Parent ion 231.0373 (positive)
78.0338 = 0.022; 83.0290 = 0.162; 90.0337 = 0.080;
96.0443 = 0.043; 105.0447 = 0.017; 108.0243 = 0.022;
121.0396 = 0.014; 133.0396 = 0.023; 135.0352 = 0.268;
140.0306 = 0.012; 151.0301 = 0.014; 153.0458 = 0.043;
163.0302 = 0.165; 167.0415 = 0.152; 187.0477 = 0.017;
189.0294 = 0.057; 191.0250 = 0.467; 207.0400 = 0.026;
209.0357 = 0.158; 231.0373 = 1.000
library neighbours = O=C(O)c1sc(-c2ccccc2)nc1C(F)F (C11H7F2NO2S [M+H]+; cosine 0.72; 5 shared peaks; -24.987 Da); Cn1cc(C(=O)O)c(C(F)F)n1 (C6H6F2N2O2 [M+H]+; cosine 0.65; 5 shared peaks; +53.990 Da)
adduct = [M+H]+
formula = C9H5F3N2O2
rdbe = 7
smiles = O=C(O)c1c(C(F)(F)F)nc2ccccn12
name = 2-(trifluoromethyl)imidazo[1,2-a]pyridine-3-carboxylic acid
instrument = Orbitrap ID-X
collision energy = merged NCE 20/45/60
